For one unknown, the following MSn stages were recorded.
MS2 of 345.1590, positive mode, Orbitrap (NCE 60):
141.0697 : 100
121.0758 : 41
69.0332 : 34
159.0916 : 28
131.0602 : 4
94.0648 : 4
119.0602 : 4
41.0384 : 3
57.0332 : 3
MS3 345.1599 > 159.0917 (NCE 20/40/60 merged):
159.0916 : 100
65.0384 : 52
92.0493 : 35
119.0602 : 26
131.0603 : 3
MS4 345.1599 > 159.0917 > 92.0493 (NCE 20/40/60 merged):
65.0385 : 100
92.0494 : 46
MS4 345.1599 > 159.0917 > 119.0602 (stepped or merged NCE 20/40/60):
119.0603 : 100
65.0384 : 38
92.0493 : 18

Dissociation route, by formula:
C22H21N2O2+ -(C12H10O2)-> C10H11N2+ -(C4H5N)-> C6H6N+
C22H21N2O2+ -(C12H10O2)-> C10H11N2+ -(C3H4)-> C7H7N2+
adduct	[M+H]+
formula	C22H20N2O2
smiles	CC1CN(C(=O)Cc2cccc3ccccc23)c2ccccc2NC1=O
